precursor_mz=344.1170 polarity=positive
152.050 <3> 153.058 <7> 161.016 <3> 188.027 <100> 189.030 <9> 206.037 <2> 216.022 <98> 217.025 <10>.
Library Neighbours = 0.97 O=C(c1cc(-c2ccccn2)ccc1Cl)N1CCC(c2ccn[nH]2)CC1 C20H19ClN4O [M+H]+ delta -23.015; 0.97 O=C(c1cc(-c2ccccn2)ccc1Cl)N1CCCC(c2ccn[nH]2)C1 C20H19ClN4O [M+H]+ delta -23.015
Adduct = [M+H]+
Formula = C18H18ClN3O2
Precursor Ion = C18H19ClN3O2+
Fragments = 216.022 C12H7ClNO+; 188.027 C11H7ClN+; 153.058 C11H7N+
Smiles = CNC(=O)C1CCCN1C(=O)c1cncc(-c2ccc(Cl)cc2)c1
Name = 1-[5-(4-chlorophenyl)pyridine-3-carbonyl]-N-methylpyrrolidine-2-carboxamide
Instrument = Bruker timsTOF Pro 2
Collision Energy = 40 eV
Ccs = 188.0
